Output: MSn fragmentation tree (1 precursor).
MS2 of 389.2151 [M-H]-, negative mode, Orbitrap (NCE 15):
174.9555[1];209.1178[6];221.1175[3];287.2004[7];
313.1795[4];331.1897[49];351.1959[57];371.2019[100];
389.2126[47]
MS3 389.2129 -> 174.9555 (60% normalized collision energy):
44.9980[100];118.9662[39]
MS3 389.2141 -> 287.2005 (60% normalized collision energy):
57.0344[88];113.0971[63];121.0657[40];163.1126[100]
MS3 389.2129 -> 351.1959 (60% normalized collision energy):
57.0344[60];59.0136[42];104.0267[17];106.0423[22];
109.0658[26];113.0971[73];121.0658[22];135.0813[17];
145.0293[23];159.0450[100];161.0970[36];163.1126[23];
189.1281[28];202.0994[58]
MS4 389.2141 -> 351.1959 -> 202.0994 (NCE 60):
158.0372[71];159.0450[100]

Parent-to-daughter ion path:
C20H31F2O5- -(FH3O)-> C20H28FO4- -(C7H14FO2)-> C13H14O2-
1. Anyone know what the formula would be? C20H32F2O5
2. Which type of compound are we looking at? Fatty Acyls / Eicosanoids
3. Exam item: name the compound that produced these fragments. Lubiprostone
4. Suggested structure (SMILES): C1C(=O)C(CCCCCCC(=O)O)C2CCC(O)(C(F)(F)CCCC)OC12
